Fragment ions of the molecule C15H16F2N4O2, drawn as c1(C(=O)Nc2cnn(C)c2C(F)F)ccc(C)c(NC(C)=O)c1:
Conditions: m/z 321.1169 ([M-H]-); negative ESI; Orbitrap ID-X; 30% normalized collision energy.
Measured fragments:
172.064 16 | 211.098 10 | 226.098 41 | 239.093 78 | 253.109 100 | 259.099 20 | 266.080 49 | 280.096 48 | 281.104 93 | 301.110 35
